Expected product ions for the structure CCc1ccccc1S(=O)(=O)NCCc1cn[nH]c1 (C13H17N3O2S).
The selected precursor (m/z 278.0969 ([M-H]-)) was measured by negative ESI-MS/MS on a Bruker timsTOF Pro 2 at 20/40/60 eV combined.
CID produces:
strong (>30%): 184.044 [C8H10NO2S-] 278.097 [C13H16N3O2S-]
medium (5-30%): 78.974 [HNO2S-] 169.033 [C8H9O2S-]
weak (<5%): 79.982 [H2NO2S-]
